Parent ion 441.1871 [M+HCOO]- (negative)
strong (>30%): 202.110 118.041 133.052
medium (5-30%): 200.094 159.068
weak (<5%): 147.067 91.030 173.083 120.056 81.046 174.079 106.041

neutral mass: 396.1885
candidate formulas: C18H23F3N6O (+0.9 ppm), C15H24F4N6O2 (-2.0 ppm), C20H24N6O3 (-5.3 ppm); 90 CHNOPSFCl formulas within 10 ppm
formula: C18H23F3N6O
groups: urea, pyrrolidine, imidazole, trifluoromethyl
name: N-(1-cyclopentyl-2,2,2-trifluoroethyl)-3-({imidazo[1,2-b]pyridazin-6-yl}amino)pyrrolidine-1-carboxamide
smiles: O=C(NC(C1CCCC1)C(F)(F)F)N1CCC(Nc2ccc3nccn3n2)C1
instrument: Bruker timsTOF Pro 2
collision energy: 60 eV
ccs: 200.9
